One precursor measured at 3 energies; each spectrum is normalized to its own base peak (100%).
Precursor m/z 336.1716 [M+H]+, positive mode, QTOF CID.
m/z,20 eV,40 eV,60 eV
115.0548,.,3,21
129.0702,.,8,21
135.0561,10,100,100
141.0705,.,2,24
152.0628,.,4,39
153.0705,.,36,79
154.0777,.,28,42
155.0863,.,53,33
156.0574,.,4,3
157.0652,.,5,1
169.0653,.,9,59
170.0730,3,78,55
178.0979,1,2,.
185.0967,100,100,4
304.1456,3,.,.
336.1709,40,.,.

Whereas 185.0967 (C13H13O+) is the most intense fragment under gentle conditions, 135.0561 (C7H7N2O+) prevails under harsh ones.
1. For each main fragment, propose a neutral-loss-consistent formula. 185.0967 C13H13O+, 169.0653 C12H9O+, 155.0863 C12H11+, 154.0777 C12H10+, 153.0705 C12H9+, 152.0628 C12H8+, 141.0705 C11H9+, 135.0561 C7H7N2O+
2. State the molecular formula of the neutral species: C20H21N3O2
3. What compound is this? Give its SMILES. COc1ccc2ccccc2c1CCNC(=O)c1cc2n(n1)CCC2
4. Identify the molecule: N-[2-(2-methoxynaphthalen-1-yl)ethyl]-4H,5H,6H-pyrrolo[1,2-b]pyrazole-2-carboxamide
